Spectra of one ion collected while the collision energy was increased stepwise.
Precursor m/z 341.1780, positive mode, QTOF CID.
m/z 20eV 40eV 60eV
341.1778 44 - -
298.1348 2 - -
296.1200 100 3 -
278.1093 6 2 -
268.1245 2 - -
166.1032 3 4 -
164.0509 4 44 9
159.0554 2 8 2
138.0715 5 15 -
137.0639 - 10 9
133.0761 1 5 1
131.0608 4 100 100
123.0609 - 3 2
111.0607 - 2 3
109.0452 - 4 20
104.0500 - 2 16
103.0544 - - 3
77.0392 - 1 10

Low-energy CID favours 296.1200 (C17H15FN3O+), whereas high-energy CID favours 131.0608 (C8H7N2+).
ADDUCT: [M+H]+
FRAGMENTS: 296.1200 C17H15FN3O+; 164.0509 C9H7FNO+; 138.0715 C8H9FN+; 131.0608 C8H7N2+; 109.0452 C7H6F+; 104.0500 C7H6N+
FORMULA: C19H21FN4O
SMILES: Fc1cc(CNC(=O)Cc2n[nH]c3ccccc23)ccc1CN(C)C
